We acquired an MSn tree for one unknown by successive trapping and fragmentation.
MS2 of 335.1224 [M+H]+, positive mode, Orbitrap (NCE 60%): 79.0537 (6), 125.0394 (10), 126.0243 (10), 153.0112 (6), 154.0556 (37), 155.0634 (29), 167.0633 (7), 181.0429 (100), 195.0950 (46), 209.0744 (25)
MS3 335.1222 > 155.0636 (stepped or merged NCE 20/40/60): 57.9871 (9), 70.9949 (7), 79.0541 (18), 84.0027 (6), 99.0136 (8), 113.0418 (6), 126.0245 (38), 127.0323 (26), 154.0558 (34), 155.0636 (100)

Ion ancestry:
C17H20FN2O2S+ -(C10H9FO2)-> C7H11N2S+
- Formula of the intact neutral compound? C17H19FN2O2S
- Please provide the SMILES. CCC(Oc1ccc(F)cc1)C(=O)Nc1nc2c(s1)CCCC2
- Compound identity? 2-(4-fluorophenoxy)-N-(4,5,6,7-tetrahydro-1,3-benzothiazol-2-yl)butanamide
